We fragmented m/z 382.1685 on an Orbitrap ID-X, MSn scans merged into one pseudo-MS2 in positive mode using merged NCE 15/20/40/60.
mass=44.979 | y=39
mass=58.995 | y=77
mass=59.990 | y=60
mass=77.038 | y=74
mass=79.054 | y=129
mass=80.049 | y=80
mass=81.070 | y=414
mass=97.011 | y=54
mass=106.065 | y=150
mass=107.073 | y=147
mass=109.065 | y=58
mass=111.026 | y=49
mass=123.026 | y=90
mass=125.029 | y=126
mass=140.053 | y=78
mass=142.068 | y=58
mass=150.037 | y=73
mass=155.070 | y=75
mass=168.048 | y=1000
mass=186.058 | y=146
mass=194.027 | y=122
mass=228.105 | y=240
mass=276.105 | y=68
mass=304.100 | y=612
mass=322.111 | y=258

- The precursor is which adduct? [M+H]+
- Which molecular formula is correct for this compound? C19H27NO5S
- Predicted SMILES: CCc1c(C)sc(NC(=O)C2CCCCC2C(=O)O)c1C(=O)OC(C)C
- Identified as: 2-({[4-ethyl-3-(isopropoxycarbonyl)-5-methyl-2-thienyl]amino}carbonyl)cyclohexanecarboxylic acid
